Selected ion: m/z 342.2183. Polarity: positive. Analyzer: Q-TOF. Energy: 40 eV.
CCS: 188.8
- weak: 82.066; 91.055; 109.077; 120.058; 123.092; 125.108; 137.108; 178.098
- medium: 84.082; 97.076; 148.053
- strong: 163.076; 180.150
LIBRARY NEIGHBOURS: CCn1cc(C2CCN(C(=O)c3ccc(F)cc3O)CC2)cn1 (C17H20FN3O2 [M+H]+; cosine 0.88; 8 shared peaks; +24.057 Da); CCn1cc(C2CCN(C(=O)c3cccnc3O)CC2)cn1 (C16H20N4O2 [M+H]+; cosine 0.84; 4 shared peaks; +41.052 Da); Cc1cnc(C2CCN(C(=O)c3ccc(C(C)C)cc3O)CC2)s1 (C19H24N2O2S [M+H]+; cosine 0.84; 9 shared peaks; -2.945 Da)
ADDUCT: [M+H]+
NEUTRAL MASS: 341.2103
FORMULA: C20H27N3O2
PRECURSOR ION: C20H28N3O2+
FRAGMENTS: 180.150 C10H18N3+, 163.076 C10H11O2+, 84.082 C5H10N+
DIAGNOSTIC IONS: 84.082 = tetrahydropyridinium (piperidine type)
SMILES: CCn1cc(C2CCN(C(=O)c3ccc(C(C)C)cc3O)CC2)cn1
NAME: 2-[4-(1-ethyl-1H-pyrazol-4-yl)piperidine-1-carbonyl]-5-(propan-2-yl)phenol
